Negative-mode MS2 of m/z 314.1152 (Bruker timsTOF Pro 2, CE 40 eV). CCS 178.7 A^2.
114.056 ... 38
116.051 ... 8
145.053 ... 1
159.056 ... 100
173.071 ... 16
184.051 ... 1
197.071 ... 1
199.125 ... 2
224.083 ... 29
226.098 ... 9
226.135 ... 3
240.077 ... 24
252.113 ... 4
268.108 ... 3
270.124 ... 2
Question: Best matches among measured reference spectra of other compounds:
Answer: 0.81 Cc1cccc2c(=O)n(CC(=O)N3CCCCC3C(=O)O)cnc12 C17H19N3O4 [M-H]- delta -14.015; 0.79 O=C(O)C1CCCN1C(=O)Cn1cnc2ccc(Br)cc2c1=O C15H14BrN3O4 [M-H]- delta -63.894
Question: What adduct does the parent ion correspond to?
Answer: [M-H]-
Question: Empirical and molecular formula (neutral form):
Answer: C16H17N3O4
Question: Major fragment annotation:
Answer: 224.083 C13H10N3O-; 159.056 C9H7N2O-; 114.056 C5H8NO2-
Question: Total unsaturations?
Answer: 10
Question: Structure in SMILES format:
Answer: Cc1cccc2c(=O)n(CC(=O)N3CCCC3C(=O)O)cnc12
